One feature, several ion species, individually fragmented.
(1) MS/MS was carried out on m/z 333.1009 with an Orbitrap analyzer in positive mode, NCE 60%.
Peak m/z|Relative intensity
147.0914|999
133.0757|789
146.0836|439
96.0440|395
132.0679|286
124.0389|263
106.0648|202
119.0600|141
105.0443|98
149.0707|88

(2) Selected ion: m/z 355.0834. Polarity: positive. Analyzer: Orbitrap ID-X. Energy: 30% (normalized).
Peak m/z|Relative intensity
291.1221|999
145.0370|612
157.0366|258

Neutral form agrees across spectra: 332.0936 from 333.1009 as [M+H]+; 332.0942 from 355.0834 as [M+Na]+.
Formula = C15H16N4O3S
Fragments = from the [M+H]+ precursor, 147.0914 C9H11N2+; 146.0836 C9H10N2+; 133.0757 C8H9N2+; 132.0679 C8H8N2+; 106.0648 C7H8N+
Smiles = N1(CCNC(=O)c2ccccn2)c2ccccc2N(C)S1(=O)=O
